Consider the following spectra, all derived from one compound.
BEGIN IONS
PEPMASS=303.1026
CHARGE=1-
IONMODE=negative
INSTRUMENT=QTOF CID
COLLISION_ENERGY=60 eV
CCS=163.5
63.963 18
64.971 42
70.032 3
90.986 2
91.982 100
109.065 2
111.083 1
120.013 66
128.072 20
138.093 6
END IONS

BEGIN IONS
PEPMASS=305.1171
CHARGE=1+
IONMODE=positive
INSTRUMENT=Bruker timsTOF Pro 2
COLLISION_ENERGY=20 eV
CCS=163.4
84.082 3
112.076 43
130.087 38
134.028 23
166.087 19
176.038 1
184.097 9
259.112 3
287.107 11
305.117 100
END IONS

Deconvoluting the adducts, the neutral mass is 304.1099 from 303.1026 as [M-H]-; 304.1098 from 305.1171 as [M+H]+.
formula: C12H20N2O5S
fragments: from the [M+H]+ precursor, 287.107 C12H19N2O4S+; 166.087 C9H12NO2+; 134.028 C4H8NO2S+; 130.087 C6H12NO2+; 112.076 C6H10NO+
smiles: O=C(O)C1CCCN(C(=O)CCN2CCCS2(=O)=O)C1
